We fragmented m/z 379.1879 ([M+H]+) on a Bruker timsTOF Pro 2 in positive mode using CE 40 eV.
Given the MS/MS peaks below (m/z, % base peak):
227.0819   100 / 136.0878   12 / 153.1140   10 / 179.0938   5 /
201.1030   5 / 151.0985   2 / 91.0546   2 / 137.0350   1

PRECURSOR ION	C20H23N6O2+
FORMULA	C20H22N6O2
SMILES	Cc1ccc(Oc2ccc(NC(=O)N3CCC(c4nnc[nH]4)CC3)cn2)cc1
